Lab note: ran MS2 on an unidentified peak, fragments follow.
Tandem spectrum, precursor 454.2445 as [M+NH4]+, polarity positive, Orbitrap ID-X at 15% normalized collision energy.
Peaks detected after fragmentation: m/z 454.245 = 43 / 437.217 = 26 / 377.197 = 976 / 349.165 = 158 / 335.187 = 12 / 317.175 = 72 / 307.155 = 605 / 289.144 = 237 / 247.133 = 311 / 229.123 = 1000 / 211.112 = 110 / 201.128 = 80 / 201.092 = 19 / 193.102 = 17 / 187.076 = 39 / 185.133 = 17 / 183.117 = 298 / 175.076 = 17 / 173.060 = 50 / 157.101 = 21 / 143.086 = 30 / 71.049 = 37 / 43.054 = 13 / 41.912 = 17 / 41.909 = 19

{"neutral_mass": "436.2097", "precursor_ion": "C23H36NO8+", "fragments": "377.197 C21H29O6+; 349.165 C19H25O6+; 317.175 C19H25O4+; 307.155 C17H23O5+; 289.144 C17H21O4+; 247.133 C15H19O3+; 229.123 C15H17O2+; 173.060 C11H9O2+", "formula": "C23H32O8", "rdbe": "8", "class": "Lipids and lipid-like molecules > Prenol lipids > Terpene lactones", "np_class": "Terpenoids; Sesquiterpenoids; Germacrane sesquiterpenoids", "groups": "ester, lactone", "smiles": "C=C1C(=O)OC2CC(COC(=O)C(C)C)=C(C(C)CCCOC(C)=O)C(OC(C)=O)C12"}
